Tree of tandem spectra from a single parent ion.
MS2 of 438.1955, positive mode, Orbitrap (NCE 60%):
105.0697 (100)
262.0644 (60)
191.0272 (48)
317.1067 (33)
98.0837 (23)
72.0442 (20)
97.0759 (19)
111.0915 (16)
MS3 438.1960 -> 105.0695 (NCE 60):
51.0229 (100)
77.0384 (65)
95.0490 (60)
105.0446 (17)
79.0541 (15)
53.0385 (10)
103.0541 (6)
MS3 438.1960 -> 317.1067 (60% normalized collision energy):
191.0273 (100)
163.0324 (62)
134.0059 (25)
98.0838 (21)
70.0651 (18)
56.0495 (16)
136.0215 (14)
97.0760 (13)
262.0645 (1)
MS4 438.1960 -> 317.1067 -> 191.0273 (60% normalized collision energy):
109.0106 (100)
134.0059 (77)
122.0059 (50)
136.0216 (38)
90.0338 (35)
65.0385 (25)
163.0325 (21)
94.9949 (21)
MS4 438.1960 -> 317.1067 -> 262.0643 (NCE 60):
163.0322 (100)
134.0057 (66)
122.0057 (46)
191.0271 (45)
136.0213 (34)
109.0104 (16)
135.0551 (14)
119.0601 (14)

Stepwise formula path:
C23H28N5O2S+ -(C15H19N5O2S)-> C8H9+
C23H28N5O2S+ -(C8H11N)-> C15H17N4O2S+ -(C6H10N2O)-> C9H7N2OS+
C23H28N5O2S+ -(C8H11N)-> C15H17N4O2S+ -(C3H5N)-> C12H12N3O2S+
What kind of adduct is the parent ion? [M+H]+
Chemical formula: C23H27N5O2S
Connectivity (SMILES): CC(NC(=O)Cn1nc(C(=O)N2CCN(C)CC2)cc1-c1cccs1)c1ccccc1
